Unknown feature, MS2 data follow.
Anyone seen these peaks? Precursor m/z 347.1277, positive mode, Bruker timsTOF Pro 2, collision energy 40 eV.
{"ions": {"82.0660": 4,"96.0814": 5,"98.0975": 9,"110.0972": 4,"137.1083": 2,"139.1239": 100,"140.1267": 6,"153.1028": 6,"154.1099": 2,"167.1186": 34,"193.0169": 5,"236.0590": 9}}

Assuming [M+H]+, subtracting the adduct gives 347.1277 - 1.0073 = 346.1204 Da for the neutral.
Mass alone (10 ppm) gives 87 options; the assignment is C17H19ClN4O2, error +2.2 ppm, RDBE 10.
Peak-by-peak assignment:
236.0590 C11H11ClN3O+, loss of C6H9NO
167.1186 C9H15N2O+, loss of C8H5ClN2O
153.1028 C8H13N2O+, loss of C9H7ClN2O
139.1239 C8H15N2+, loss of C9H5ClN2O2
98.0975 C6H12N+, loss of C11H8ClN3O2
Which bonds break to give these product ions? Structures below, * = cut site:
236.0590 *CN(C*)Cc1nc2ccc(Cl)cc2c(=O)[nH]1
167.1186 *CN1CC(=O)N2CCCCC2C1
153.1028 *N1CC(=O)N2CCCCC2C1
98.0975 *CC1CCCCN1*
Candidate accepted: O=C1CN(Cc2nc3ccc(Cl)cc3c(=O)[nH]2)CC2CCCCN12, C17H19ClN4O2.
